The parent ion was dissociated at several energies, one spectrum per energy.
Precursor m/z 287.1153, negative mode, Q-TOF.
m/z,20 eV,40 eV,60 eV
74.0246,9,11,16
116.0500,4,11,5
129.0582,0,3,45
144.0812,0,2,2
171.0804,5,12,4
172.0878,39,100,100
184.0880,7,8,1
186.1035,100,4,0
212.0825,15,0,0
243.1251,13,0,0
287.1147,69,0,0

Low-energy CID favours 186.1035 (C11H12N3-), whereas high-energy CID favours 172.0878 (C10H10N3-).
1. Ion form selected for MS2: [M-H]-
2. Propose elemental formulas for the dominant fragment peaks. 243.1251 C13H15N4O-, 212.0825 C12H10N3O-, 186.1035 C11H12N3-, 172.0878 C10H10N3-, 74.0246 C2H4NO2-
3. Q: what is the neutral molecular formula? C14H16N4O3
4. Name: 2-{2-[3-methyl-5-(2-methylphenyl)-1H-1,2,4-triazol-1-yl]acetamido}acetic acid
5. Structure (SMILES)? Cc1nc(-c2ccccc2C)n(CC(=O)NCC(=O)O)n1
